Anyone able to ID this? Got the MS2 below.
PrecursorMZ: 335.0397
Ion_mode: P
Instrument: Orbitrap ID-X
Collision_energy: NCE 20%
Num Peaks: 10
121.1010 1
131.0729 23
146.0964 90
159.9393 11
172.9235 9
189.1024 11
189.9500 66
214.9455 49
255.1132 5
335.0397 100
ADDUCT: [M+H]+
FORMULA: C15H15BrN2O2
NAME: 5-bromo-N'-(mesitylmethylene)-2-furohydrazide
SMILES: Cc1cc(C)c(C=NNC(=O)c2ccc(Br)o2)c(C)c1
